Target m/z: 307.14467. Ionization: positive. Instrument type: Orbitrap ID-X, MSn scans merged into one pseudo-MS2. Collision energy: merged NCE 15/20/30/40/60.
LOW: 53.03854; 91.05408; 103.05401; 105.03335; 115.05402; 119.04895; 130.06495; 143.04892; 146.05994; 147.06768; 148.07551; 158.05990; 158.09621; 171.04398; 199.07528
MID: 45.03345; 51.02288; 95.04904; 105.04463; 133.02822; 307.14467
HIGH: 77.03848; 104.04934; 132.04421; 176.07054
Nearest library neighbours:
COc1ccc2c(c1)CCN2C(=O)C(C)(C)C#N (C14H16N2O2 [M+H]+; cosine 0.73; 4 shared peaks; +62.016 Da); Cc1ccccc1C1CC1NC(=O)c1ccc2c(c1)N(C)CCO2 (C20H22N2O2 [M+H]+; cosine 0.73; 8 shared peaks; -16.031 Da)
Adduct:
[M+H]+
Which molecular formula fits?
C19H18N2O2
Label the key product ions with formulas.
176.07054 C10H10NO2+; 132.04421 C8H6NO+; 104.04934 C7H6N+; 77.03848 C6H5+; 45.03345 C2H5O+
Total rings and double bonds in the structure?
12
Structure, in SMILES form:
c1c(C2c3ccccc3C(=O)N2CCO)c2ccccc2n1C
